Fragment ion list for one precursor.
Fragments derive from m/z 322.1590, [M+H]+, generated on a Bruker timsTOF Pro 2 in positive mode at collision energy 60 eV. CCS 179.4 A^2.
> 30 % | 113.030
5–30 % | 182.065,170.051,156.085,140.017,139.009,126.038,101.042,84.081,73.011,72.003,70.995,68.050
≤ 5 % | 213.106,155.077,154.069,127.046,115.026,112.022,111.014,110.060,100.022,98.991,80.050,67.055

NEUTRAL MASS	321.1511
PRECURSOR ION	C16H24N3O2S+
FRAGMENTS	170.051 C7H10N2OS+, 156.085 C8H14NS+, 113.030 C5H7NS+, 84.081 C5H10N+, 68.050 C4H6N+
FORMULA	C16H23N3O2S
RDBE	7
GROUPS	amide, thiazole
SMILES	CCCCc1nc(C)c(C(=O)N(C)Cc2c(C)noc2C)s1
